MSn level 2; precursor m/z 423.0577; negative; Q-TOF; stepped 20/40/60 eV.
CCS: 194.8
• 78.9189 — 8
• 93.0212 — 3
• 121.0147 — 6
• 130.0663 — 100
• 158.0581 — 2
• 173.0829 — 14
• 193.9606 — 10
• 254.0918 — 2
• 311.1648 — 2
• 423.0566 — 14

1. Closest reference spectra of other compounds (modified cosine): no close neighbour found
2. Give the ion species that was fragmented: [M-H]-
3. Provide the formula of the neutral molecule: C19H17BrN6O
4. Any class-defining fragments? 78.9189 = bromide
5. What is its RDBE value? 14
6. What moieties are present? benzene ring; aryl bromide
7. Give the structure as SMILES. Cc1ccc(Cc2nnn(Cc3nc(Cc4cccc(Br)c4)no3)n2)cc1
